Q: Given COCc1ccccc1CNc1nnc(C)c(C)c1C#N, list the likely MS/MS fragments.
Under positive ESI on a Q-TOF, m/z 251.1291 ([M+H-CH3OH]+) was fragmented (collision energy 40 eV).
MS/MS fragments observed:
103.0549	1.00 C8H7+
132.0563	0.51 C7H6N3+
77.0388	0.25 C6H5+
235.0990	0.20 C14H11N4+
105.0454	0.17 C6H5N2+
91.0545	0.16 C7H7+
251.1281	0.15 C15H15N4+
159.0666	0.13 C8H7N4+
234.1038	0.09 C15H12N3+
249.1142	0.08
134.0720	0.07 C7H8N3+
193.0754	0.06 C13H9N2+
118.0662	0.06 C8H8N+
194.0717	0.06
116.0499	0.06 C8H6N+
195.0798	0.05
91.0296	0.03
222.1062	0.03
78.0339	0.03
208.0864	0.03 C13H10N3+
